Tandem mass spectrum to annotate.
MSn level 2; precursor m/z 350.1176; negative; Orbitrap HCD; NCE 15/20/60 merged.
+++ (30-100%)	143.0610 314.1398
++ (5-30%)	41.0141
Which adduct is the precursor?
[M+Cl]-
So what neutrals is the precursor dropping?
ClH (hydrogen chloride) to 314.1398
Deduce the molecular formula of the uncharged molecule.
C19H17N5
Connectivity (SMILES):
n1cccc2c(NC(=NC(C)c3ccccc3)NC#N)cccc12
